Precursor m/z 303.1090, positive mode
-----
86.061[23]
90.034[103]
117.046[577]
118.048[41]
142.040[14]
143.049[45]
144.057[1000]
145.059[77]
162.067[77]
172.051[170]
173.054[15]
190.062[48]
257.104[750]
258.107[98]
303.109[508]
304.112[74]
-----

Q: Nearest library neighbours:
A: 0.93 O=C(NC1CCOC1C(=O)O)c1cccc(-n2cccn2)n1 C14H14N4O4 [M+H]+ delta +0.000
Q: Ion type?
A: [M+H]+
Q: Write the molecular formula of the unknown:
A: C14H14N4O4
Q: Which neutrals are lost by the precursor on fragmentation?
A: CH2O2 (formic acid (or H2O + CO)) to 257.104
Q: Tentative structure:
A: O=C(O)C1CN(C(=O)c2cccc(-n3cccn3)n2)CCO1
Q: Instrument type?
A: Bruker timsTOF Pro 2
Q: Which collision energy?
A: 20/40/60 eV combined
Q: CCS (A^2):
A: 161.3
